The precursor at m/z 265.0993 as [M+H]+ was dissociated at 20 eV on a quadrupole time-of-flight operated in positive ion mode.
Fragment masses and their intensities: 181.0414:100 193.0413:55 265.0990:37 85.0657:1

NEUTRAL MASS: 264.0910
FORMULA: C13H13FN2O3
FRAGMENTS: 193.0413 C9H6FN2O2+; 181.0414 C8H6FN2O2+
GROUPS: phenol, benzene ring, aryl fluoride
SMILES: O=c1c2c(F)ccc(O)c2cnn1C1CCOCC1
